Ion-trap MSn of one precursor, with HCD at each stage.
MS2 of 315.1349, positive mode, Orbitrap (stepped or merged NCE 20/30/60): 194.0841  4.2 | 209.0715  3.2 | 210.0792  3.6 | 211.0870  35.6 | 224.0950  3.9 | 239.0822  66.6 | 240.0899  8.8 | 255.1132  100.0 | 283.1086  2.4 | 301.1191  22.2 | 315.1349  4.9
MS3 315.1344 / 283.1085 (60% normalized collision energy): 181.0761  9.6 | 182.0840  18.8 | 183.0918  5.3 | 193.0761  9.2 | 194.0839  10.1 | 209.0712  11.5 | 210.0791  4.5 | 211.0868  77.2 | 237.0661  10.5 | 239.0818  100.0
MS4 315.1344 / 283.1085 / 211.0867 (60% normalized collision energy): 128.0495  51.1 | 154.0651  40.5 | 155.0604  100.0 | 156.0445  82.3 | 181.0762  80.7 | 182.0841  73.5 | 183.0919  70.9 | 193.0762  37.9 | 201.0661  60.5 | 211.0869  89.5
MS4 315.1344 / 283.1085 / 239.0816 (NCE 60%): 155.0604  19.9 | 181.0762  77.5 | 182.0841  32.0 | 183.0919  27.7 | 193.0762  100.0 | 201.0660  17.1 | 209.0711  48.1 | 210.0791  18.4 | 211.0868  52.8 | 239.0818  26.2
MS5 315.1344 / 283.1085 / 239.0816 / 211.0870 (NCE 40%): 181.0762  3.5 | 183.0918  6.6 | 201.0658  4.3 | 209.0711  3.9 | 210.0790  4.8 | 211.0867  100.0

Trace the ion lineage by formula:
C17H19N2O4+, minus CH4O gives C16H15N2O3+, minus C3H4O2 gives C13H11N2O+
C17H19N2O4+, minus CH4O gives C16H15N2O3+, minus C2H4O gives C14H11N2O2+, minus CO gives C13H11N2O+
PRECURSOR_TYPE: [M+H]+
Molecular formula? C17H18N2O4
Give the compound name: DMCM
Annotated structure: CCc1c(C(=O)OC)ncc2[nH]c3cc(OC)c(OC)cc3c12
